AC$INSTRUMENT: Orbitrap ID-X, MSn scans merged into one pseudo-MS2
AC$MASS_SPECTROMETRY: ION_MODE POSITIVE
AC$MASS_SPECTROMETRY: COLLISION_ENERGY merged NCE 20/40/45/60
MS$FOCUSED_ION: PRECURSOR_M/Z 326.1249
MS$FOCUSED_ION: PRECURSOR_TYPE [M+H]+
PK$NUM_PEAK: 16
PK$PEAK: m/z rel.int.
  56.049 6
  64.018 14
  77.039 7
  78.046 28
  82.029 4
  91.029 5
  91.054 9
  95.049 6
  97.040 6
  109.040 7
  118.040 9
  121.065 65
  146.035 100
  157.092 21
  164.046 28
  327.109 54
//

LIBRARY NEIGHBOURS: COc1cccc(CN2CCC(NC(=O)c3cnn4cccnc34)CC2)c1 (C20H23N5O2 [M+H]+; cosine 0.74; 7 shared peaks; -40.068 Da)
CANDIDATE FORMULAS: C15H23Cl2F2N (+0.2 ppm), C16H15N5O3 (+0.4 ppm), C8H17ClFN9O2 (-0.5 ppm), C12H20FNO8 (+1.0 ppm); 23 CHNOPSFCl formulas within 5 ppm
FORMULA: C16H15N5O3
FRAGMENTS: 146.035 C7H4N3O+; 121.065 C8H9O+; 78.046 C6H6+
RDBE: 12
SMILES: COc1ccc(CNC(=O)c2ccnc3c(C(N)=O)cnn23)cc1
